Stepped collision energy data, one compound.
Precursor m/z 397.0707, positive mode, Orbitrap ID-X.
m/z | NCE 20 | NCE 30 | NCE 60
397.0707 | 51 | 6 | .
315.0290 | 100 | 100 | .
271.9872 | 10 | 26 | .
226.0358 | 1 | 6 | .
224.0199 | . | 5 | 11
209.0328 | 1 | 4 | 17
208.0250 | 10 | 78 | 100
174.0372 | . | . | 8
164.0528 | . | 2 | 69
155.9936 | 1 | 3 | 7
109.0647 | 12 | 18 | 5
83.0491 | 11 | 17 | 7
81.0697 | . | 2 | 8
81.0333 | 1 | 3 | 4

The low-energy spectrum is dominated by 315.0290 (C12H15N2O2S3+), the high-energy spectrum by 208.0250 (C10H10NS2+).
1. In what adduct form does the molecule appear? [M+H]+
2. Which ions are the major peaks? 315.0290 C12H15N2O2S3+, 271.9872 C10H10NO2S3+, 224.0199 C10H10NOS2+, 209.0328 C10H11NS2+, 208.0250 C10H10NS2+, 109.0647 C7H9O+, 83.0491 C5H7O+
3. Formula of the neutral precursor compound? C17H20N2O3S3
4. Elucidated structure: Cc1nc(-c2cc(S(=O)(=O)NC(C)Cc3ccco3)c(C)s2)sc1C
5. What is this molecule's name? 5-(4,5-dimethyl-1,3-thiazol-2-yl)-N-[1-(furan-2-yl)propan-2-yl]-2-methylthiophene-3-sulfonamide
